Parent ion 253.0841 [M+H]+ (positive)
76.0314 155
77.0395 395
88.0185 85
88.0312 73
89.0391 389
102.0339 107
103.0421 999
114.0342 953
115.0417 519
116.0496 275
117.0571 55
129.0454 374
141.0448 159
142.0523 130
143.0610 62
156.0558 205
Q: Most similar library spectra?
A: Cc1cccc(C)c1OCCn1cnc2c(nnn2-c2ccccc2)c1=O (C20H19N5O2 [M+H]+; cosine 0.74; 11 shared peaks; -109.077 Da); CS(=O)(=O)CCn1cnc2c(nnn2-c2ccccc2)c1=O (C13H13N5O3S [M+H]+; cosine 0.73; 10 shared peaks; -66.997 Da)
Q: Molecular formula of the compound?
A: C12H8N6O
Q: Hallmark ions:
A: 77.0395 = phenyl
Q: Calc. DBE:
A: 12
Q: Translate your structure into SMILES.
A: N#CCn1cnc2c(nnn2-c2ccccc2)c1=O
Q: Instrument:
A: Bruker timsTOF Pro 2
Q: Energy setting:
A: 60 eV
Q: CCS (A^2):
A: 156.8
